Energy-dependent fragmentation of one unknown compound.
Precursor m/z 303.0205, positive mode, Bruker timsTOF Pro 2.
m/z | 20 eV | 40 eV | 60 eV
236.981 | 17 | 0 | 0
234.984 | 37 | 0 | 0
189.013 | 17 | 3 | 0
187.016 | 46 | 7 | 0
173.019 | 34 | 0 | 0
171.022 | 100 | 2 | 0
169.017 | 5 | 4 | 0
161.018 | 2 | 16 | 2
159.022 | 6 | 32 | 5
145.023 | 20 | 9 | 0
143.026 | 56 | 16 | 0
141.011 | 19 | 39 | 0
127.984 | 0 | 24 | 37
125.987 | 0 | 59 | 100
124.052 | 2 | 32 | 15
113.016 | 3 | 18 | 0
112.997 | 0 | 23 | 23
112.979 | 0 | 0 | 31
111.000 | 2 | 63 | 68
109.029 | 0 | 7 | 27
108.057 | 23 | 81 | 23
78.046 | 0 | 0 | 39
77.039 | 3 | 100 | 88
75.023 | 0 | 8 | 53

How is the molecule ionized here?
[M+H]+
Fragment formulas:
234.984 C8H8ClO4S+; 159.022 C7H8ClO2+; 143.026 C7H8ClO+; 113.016 C6H6Cl+; 111.000 C6H4Cl+; 77.039 C6H5+
Formula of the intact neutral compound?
C11H11ClN2O4S
Name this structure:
1-(4-chloro-2,5-dimethoxybenzenesulfonyl)-1H-pyrazole
Connectivity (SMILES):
COc1cc(S(=O)(=O)n2cccn2)c(OC)cc1Cl
